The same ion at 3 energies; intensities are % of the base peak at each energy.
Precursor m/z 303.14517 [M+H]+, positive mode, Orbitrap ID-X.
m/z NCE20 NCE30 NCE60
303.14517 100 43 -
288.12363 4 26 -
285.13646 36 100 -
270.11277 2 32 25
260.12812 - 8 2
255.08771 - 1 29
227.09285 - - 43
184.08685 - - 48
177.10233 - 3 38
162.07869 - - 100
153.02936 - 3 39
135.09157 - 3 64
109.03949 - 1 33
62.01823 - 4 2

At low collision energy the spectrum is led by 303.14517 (C15H19N4O3+); at high energy, 162.07869 (C9H10N2O+) takes over.
fragments	288.12363 C14H16N4O3+, 285.13646 C15H17N4O2+, 270.11277 C14H14N4O2+, 255.08771 C13H11N4O2+, 227.09285 C12H11N4O+, 184.08685 C11H10N3+, 177.10233 C10H13N2O+, 162.07869 C9H10N2O+
formula	C15H18N4O3
smiles	Cc1c(NC(=O)c2c(C(=O)O)cnn2C)cccc1N(C)C
